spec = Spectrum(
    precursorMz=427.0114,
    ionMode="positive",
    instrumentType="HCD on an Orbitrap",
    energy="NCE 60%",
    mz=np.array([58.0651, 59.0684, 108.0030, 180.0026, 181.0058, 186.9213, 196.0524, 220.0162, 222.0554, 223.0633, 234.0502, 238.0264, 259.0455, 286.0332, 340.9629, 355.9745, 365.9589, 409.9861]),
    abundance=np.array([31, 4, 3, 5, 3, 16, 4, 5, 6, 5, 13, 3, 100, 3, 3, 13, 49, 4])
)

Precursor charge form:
[M+H]+
What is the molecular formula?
C20H15BrN2O2S
Chemical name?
MCL-1/BCL-2-IN-2
Which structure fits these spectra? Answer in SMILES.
NCCN1C(=O)c2cccc3c(Sc4ccc(Br)cc4)ccc(c23)C1=O
